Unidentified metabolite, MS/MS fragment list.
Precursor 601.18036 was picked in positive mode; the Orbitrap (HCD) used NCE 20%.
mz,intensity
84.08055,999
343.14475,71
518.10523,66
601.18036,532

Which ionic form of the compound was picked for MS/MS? [M+H]+
What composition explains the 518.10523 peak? C26H21ClN5O3S+
Informative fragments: 84.08055 = tetrahydropyridinium (piperidine type)
Which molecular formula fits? C31H29ClN6O3S
Which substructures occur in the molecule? secondary amine; aniline nitrogen; sulfonamide; benzene ring; pyridine; piperidine; pyrimidine
What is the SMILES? Cc1ccc2c(NS(=O)(=O)c3ccccc3Cl)cccc2c1Oc1ncccc1-c1ccnc(NC2CCCNC2)n1
Compound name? Kira8
